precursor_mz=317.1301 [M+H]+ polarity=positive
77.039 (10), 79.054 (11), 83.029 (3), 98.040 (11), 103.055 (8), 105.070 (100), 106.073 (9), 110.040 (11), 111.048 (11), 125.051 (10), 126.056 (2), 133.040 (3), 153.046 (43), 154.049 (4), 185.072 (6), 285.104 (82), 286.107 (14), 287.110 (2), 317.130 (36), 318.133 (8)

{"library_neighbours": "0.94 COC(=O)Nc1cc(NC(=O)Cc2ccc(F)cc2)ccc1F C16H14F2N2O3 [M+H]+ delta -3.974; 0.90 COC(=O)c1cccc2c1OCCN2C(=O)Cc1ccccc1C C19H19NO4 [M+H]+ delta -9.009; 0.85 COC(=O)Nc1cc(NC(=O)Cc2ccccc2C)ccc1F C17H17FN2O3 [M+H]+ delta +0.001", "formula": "C17H17FN2O3", "precursor_ion": "C17H18FN2O3+", "fragments": "285.104 C16H14FN2O2+, 153.046 C7H6FN2O+, 125.051 C6H6FN2+, 111.048 C6H6FN+, 110.040 C6H5FN+, 105.070 C8H9+, 79.054 C6H7+, 77.039 C6H5+", "groups": "amide; methoxy; carbamate; benzene ring; aryl fluoride", "smiles": "COC(=O)Nc1cc(NC(=O)Cc2ccc(C)cc2)ccc1F", "name": "methyl N-{2-fluoro-5-[2-(4-methylphenyl)acetamido]phenyl}carbamate", "instrument": "Bruker timsTOF Pro 2", "collision_energy": "stepped 20/40/60 eV", "ccs": "176.2"}
